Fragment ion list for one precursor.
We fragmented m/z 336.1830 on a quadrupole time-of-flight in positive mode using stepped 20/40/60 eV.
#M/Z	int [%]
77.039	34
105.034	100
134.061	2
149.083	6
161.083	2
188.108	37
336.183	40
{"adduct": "[M+H]+", "formula": "C19H21N5O", "smiles": "CN(c1ncnn2cccc12)C1CCN(C(=O)c2ccccc2)CC1"}
